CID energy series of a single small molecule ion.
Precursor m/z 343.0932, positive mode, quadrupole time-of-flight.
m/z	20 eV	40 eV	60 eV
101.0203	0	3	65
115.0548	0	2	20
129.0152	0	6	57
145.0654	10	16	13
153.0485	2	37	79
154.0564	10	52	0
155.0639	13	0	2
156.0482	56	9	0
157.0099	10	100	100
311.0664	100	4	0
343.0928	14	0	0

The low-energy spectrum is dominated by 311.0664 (C14H13F2N2O2S+), the high-energy spectrum by 157.0099 (C7H3F2O2+).
{"adduct": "[M+H]+", "fragments": "311.0664 C14H13F2N2O2S+, 157.0099 C7H3F2O2+, 156.0482 C7H10NOS+, 155.0639 C7H11N2S+, 154.0564 C7H10N2S+, 153.0485 C7H9N2S+, 129.0152 C6H3F2O+, 101.0203 C5H3F2+", "formula": "C15H16F2N2O3S", "smiles": "COC(C)c1nc(CN(C)C(=O)c2cc(F)c(O)c(F)c2)cs1"}
